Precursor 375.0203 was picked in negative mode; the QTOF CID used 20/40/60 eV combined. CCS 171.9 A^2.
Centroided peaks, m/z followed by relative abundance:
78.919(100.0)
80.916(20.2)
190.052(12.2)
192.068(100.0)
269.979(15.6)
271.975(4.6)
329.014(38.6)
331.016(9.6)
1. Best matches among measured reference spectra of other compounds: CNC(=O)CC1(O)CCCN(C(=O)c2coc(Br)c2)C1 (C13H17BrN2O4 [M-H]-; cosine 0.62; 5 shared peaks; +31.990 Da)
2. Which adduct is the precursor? [M+HCOO]-
3. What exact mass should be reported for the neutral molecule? 330.0215
4. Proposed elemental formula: C12H15BrN2O4
5. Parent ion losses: CH2O2 (formic acid from the adduct) to 329.014
6. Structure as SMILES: c1(Br)occc1C(=O)N1CCCC(O)(CC(N)=O)C1
